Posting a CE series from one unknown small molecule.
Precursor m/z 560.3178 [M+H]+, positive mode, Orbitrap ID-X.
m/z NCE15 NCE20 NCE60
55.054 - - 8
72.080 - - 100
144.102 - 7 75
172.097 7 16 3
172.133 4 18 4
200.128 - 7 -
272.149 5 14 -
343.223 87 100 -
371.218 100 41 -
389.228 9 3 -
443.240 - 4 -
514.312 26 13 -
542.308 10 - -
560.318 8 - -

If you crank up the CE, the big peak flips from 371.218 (C18H31N2O6+) to 72.080 (C4H10N+).
Dominant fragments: 514.312 C25H44N3O8+; 371.218 C18H31N2O6+; 343.223 C17H31N2O5+; 272.149 C13H22NO5+; 172.133 C9H18NO2+; 172.097 C8H14NO3+; 144.102 C7H14NO2+; 72.080 C4H10N+. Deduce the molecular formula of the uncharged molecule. C26H45N3O10. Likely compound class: Depsipeptides. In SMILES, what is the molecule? O=C(O)C(NC(=O)C(C)OC(=O)C(NC(=O)C(OC(=O)C(NC(=O)C(C)O)C(C)C)C(C)C)C(C)C)C(C)C.
